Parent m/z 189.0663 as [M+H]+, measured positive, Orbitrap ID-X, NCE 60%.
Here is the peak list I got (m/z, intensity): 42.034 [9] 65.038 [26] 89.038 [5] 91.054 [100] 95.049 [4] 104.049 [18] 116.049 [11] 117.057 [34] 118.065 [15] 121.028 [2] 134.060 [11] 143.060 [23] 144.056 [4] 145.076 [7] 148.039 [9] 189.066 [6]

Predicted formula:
C10H8N2O2
Deduced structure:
O=C(O)c1cccc(-n2ccnc2)c1
Name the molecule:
3-(1H-imidazol-1-yl)benzoic acid
